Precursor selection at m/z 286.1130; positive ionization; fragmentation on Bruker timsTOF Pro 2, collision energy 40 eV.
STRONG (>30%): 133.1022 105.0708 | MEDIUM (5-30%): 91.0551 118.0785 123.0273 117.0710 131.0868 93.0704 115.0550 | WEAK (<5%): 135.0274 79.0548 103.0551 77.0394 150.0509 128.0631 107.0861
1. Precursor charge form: [M+H]+
2. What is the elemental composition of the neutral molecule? C14H15N5S
3. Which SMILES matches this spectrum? CC(C)c1ccc(CSc2ccc3nnnn3n2)cc1
4. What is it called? 6-({[4-(propan-2-yl)phenyl]methyl}sulfanyl)-[1,2,3,4]tetrazolo[1,5-b]pyridazine
